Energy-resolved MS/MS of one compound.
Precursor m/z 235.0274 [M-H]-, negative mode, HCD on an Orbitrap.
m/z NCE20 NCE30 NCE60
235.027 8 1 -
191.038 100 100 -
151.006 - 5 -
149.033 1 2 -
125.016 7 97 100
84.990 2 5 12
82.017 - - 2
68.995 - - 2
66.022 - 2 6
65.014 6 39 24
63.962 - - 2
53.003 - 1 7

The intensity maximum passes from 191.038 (C10H8ClN2-) at low energy to 125.016 (C7H6Cl-) at high energy.
FRAGMENTS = 191.038 C10H8ClN2-, 125.016 C7H6Cl-, 65.014 C3HN2-
FORMULA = C11H9ClN2O2
SMILES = c1cc(Cl)ccc1Cn1cc(C(=O)O)cn1
